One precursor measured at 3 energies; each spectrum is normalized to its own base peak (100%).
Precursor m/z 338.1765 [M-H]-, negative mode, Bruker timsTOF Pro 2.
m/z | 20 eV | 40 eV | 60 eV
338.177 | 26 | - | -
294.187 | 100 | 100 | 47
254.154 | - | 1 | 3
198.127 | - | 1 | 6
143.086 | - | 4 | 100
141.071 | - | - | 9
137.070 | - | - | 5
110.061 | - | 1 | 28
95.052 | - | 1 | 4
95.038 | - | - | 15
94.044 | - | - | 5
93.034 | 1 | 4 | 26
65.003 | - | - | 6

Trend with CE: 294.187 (C20H24NO-) dominant early, 143.086 (C11H11-) dominant late.
1. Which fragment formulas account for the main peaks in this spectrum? 294.187 C20H24NO-; 143.086 C11H11-; 110.061 C6H8NO-; 95.038 C5H5NO-; 93.034 C6H5O-
2. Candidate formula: C21H25NO3
3. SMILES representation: CC(c1ccc(C(=O)O)o1)N1CCC2(CCc3ccccc3C2)CC1
